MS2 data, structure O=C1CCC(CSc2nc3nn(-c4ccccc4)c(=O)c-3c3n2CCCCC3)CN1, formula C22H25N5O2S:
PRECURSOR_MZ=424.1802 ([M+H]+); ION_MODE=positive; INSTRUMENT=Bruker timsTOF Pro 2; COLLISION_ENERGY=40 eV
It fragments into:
strong [over 30%]:
313.112 [C16H17N4OS+] 424.180 [C22H26N5O2S+]
medium [5 to 30%]:
112.076 [C6H10NO+] 312.104 315.111
weak [up to 5%]:
258.057 271.065 [C13H11N4OS+] 281.139 [C16H17N4O+]
Ion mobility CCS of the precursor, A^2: 199.7
